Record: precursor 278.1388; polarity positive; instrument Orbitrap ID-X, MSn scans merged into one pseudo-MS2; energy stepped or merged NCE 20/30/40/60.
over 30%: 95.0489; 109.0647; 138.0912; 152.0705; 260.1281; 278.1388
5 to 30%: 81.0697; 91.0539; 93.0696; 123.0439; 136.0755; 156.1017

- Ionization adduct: [M+H]+
- Identify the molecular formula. C15H19NO4
- Precursor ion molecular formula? C15H20NO4+
- Fragment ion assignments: 260.1281 C15H18NO3+, 152.0705 C8H10NO2+, 138.0912 C8H12NO+, 109.0647 C7H9O+, 95.0489 C6H7O+
- What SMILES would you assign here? Cc1ccc(CC(=O)N2CCC3(CC2)CC3C(=O)O)o1
